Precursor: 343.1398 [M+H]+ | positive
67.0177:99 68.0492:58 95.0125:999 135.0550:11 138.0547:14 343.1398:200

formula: C17H18N4O4
fragments: 95.0125 C5H3O2+; 68.0492 C4H6N+; 67.0177 C4H3O+
smiles: C1(c2nc(C(=O)N3CCN(C(=O)c4ccoc4)CC3)cc(=O)[nH]2)CC1
instrument: Orbitrap ID-X, MSn scans merged into one pseudo-MS2
collision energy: merged NCE 20/40/45/60
